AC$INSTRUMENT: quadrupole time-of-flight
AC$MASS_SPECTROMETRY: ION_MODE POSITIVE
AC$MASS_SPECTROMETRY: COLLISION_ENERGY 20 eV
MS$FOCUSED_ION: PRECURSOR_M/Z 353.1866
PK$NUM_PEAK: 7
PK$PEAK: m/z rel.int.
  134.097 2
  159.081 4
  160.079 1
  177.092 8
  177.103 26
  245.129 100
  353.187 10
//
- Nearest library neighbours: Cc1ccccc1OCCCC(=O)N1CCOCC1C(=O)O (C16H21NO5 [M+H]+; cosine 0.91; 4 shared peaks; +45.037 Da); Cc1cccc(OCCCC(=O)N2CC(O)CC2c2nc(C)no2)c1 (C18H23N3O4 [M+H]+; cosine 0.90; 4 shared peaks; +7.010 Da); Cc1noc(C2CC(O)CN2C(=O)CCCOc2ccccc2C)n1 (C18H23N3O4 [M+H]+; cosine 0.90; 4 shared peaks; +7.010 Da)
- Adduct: [M+H]+
- MolecularFormula: C21H24N2O3
- Note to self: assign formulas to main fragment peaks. 245.129 C14H17N2O2+, 177.103 C10H13N2O+, 177.092 C11H13O2+, 159.081 C11H11O+
- Please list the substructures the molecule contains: amide, benzene ring
- Identify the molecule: 1-[4-(4-methylphenoxy)butanoyl]-1,2,3,4-tetrahydroquinoline-5-carboxamide
- Structure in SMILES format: Cc1ccc(OCCCC(=O)N2CCCc3c(C(N)=O)cccc32)cc1
